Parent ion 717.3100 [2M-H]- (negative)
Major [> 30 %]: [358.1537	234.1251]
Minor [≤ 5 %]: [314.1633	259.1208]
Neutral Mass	359.1594
Formula	C17H21N5O4
Rdbe	10
Smiles	CC1CN(c2ccc(C(=O)Nc3ccn(CC(=O)O)n3)cn2)CC(C)O1
Instrument	Bruker timsTOF Pro 2
Collision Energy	stepped 20/40/60 eV
Ccs	262.6
